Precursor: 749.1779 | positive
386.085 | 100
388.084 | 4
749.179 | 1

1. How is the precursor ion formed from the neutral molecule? [2M+Na]+
2. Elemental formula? C18H18FNO4S
3. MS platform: Bruker timsTOF Pro 2
4. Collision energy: stepped 20/40/60 eV
5. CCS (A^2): 243.5
